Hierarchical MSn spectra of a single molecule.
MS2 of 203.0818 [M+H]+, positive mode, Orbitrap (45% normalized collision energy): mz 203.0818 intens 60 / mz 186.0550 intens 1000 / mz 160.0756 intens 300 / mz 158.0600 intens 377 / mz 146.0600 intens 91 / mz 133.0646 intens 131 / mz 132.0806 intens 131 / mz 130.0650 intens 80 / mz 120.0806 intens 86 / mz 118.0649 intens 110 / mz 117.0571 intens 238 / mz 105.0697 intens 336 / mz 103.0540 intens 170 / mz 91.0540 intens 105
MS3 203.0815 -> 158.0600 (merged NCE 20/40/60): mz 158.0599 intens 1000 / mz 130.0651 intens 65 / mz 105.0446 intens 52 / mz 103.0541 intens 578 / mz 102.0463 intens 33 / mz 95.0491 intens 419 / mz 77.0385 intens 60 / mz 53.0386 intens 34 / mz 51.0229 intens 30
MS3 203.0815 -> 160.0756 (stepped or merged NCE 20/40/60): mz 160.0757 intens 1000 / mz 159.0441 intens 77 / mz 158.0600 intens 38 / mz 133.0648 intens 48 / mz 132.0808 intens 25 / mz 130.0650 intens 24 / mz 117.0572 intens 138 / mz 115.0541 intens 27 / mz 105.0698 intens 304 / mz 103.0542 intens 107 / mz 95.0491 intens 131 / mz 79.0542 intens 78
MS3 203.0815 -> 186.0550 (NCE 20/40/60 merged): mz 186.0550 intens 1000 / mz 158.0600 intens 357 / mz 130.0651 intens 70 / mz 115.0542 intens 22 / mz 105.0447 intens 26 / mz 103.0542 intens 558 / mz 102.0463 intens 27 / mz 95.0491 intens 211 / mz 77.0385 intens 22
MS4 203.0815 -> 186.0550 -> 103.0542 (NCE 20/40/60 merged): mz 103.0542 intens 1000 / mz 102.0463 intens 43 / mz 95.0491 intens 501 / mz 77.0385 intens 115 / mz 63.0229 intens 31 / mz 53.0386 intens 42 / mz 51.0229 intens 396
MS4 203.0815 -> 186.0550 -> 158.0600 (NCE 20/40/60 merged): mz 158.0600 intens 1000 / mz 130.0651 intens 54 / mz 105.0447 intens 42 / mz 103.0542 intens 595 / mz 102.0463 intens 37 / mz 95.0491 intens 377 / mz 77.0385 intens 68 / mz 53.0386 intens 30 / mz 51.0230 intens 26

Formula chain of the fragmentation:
C11H11N2O2+ -(CH3NO)-> C10H8NO+
C11H11N2O2+ -(CHNO)-> C10H10NO+
C11H11N2O2+ -(H3N)-> C11H8NO2+ -(CO)-> C10H8NO+
1. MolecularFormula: C11H10N2O2
2. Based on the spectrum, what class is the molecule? Ethers
3. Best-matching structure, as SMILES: Cc1cccc(Oc2cnc(=O)[nH]c2)c1
4. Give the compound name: Tolimidone
